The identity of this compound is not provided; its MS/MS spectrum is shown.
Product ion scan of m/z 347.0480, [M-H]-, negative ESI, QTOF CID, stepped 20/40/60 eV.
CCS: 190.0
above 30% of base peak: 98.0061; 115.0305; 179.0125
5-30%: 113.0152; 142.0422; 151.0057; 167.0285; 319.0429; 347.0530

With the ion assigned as [M-H]-, the free molecule has mass 347.0480 + 1.0073 = 348.0553.
10 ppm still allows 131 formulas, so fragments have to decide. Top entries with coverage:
C16H10F2N2O5 -1.4 ppm, 100%
C19H9FN2O4 +1.8 ppm, 100%
C14H13ClN6OS -2.1 ppm, 100%
C11H16N4O5S2 -2.7 ppm, 100%
The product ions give C14H13ClN6OS and C16H10F2N2O5 the same support; formula: C14H13ClN6OS (-2.1 ppm, RDBE 11).
Diagnostic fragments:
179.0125 C7H4ClN4-, loss of C7H8N2OS
167.0285 C7H7N2OS-, loss of C7H5ClN4
98.0061 C4H4NS-, loss of C10H8ClN5O
Annotated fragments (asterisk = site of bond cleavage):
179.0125 *c1ccc(-n2cnnn2)cc1Cl
167.0285 *C(=O)NC(C)c1nc(C)cs1
98.0061 *c1nc(C)cs1
Solution: 2-chloro-N-[1-(4-methyl-1,3-thiazol-2-yl)ethyl]-4-(1H-1,2,3,4-tetrazol-1-yl)benzamide (C14H13ClN6OS), SMILES Cc1csc(C(C)NC(=O)c2ccc(-n3cnnn3)cc2Cl)n1.
